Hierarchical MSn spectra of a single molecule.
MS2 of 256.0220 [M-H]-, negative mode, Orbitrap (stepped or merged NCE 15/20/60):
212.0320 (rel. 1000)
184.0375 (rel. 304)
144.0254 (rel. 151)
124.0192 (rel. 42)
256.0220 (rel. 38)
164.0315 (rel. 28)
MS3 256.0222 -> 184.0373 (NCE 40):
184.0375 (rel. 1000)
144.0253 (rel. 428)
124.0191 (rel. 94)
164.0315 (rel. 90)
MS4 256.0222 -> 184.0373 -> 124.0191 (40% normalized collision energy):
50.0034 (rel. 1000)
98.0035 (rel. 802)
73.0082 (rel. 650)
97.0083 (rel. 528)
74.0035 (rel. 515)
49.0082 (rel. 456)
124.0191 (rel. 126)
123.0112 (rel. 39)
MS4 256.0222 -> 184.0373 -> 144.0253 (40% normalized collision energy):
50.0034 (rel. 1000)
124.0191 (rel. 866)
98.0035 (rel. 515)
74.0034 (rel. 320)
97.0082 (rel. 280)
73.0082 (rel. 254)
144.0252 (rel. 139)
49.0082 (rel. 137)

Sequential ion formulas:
C11H5F3NO3- -(C2O3)-> C9H5F3N- -(F3H3)-> C9H2N-
C11H5F3NO3- -(C2O3)-> C9H5F3N- -(F2H2)-> C9H3FN-
Q: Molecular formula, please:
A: C11H6F3NO3
Q: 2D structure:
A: O=C(O)c1ncoc1-c1cccc(C(F)(F)F)c1
Q: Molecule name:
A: 5-[3-(trifluoromethyl)phenyl]-1,3-oxazole-4-carboxylic acid
